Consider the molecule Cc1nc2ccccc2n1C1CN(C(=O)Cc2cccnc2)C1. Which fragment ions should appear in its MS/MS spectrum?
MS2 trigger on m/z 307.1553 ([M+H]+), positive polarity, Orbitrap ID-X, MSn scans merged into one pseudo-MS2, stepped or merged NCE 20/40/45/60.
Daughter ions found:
Intense (over 30%) | 65.0385 120.0443 [C7H6NO+] 307.1550 [C18H19N4O+]
Moderate (5 to 30%) | 56.0493 [C3H6N+] 92.0493 [C6H6N+] 133.0759 [C8H9N2+] 159.0916 [C10H11N2+]
